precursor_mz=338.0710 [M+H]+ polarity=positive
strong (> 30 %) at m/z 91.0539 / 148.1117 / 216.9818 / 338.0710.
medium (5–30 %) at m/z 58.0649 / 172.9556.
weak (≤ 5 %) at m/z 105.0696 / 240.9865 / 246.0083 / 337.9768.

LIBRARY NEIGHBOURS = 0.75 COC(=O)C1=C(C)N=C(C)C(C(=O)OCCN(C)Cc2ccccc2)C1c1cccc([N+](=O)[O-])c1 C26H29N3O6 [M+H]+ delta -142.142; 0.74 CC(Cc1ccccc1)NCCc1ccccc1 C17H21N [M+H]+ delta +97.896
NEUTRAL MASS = 337.0636
FORMULA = C17H17Cl2NO2
NEUTRAL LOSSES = C7H8 (toluene) to 246.0083
DIAGNOSTIC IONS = 91.0539 = benzyl/tropylium
GROUPS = ester, tertiary amine, benzene ring, aryl chloride
SMILES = CN(CCOC(=O)c1ccc(Cl)cc1Cl)Cc1ccccc1
INSTRUMENT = Orbitrap ID-X
COLLISION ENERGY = 20% (normalized)
